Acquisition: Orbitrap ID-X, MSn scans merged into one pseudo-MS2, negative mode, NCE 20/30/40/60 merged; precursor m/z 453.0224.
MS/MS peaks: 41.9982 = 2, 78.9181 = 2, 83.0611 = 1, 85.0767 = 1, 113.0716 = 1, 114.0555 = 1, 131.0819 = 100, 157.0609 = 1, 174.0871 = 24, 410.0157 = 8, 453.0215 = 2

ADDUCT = [M-H]-
NEUTRAL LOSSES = CHNO (isocyanic acid) to 410.0157
DIAGNOSTIC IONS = 78.9181 = bromide; 41.9982 = cyanate
FORMULA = C17H19BrN4O4S
RDBE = 10
GROUPS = carboxylic acid, amide, urea, benzene ring, thiazole, aryl bromide
SMILES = NC(=O)NCCCC(NC(=O)Cc1csc(-c2cccc(Br)c2)n1)C(=O)O
